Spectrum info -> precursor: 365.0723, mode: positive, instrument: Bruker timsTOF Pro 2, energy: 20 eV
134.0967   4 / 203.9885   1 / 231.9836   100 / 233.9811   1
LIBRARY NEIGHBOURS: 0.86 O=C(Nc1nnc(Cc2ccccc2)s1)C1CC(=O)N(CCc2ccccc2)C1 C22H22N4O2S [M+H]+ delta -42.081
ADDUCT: [M+H]+
NEUTRAL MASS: 364.0648
CANDIDATE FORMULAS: C17H17ClN2O3S (+0.5 ppm), C14H18ClFN2O4S (-2.6 ppm), C11H12N10OS2 (+3.6 ppm), C16H6F2N8O (+4.8 ppm), C17H16O7S (+9.2 ppm); 149 CHNOPSFCl formulas within 10 ppm
FORMULA: C17H17ClN2O3S
FRAGMENTS: 231.9836 C8H7ClNO3S+, 134.0967 C9H12N+
GROUPS: amide, sulfone, benzene ring, pyridine, aryl chloride
SMILES: c12ccccc1CCCN2C(=O)C(C)S(=O)(=O)c1ncccc1Cl
